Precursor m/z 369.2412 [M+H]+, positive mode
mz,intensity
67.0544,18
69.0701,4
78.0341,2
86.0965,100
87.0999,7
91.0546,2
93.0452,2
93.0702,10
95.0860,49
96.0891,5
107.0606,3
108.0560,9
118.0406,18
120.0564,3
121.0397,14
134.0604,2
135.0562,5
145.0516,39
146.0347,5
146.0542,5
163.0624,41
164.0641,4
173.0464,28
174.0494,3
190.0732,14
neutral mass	368.2325
formula	C20H28N6O
groups	amide, tertiary amine, pyridine, piperidine
smiles	O=C(NCC1(N2CCCCC2)CCCCC1)c1ccnc(-n2cncn2)c1
name	N-{[1-(piperidin-1-yl)cyclohexyl]methyl}-2-(1H-1,2,4-triazol-1-yl)pyridine-4-carboxamide
instrument	Bruker timsTOF Pro 2
collision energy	60 eV
ccs	194.8
